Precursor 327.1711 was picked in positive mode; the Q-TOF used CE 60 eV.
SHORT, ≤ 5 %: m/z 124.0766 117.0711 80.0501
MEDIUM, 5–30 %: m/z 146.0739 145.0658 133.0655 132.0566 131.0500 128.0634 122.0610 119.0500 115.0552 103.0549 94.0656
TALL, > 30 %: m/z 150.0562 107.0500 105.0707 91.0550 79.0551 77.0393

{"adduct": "[M+H]+", "neutral_mass": "326.1630", "precursor_ion": "C19H23N2O3+", "fragments": "150.0562 C8H8NO2+, 131.0500 C9H7O+, 119.0500 C8H7O+, 107.0500 C7H7O+, 105.0707 C8H9+, 91.0550 C7H7+, 79.0551 C6H7+, 77.0393 C6H5+", "diagnostic_ions": "91.0550 = benzyl/tropylium; 77.0393 = phenyl", "formula": "C19H22N2O3", "rdbe": "10", "groups": "amide; benzene ring", "smiles": "c1ccc(OCC2CC2)c(CNC(=O)c2noc3c2CCCC3)c1"}
